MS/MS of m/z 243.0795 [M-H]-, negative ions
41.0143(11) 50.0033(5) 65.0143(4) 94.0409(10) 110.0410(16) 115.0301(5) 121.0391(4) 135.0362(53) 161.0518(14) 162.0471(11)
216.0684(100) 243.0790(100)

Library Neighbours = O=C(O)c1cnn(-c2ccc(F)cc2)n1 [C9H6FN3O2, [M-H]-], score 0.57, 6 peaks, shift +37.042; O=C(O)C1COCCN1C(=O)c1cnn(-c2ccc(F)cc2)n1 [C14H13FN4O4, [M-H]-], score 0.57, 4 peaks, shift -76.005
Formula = C11H9FN6
Fragments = 110.0410 C6H5FN-
Smiles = Nc1ncnc2n[nH]c(Nc3ccc(F)cc3)c12
Instrument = Orbitrap ID-X, MSn scans merged into one pseudo-MS2
Collision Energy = stepped or merged NCE 20/40/45/60
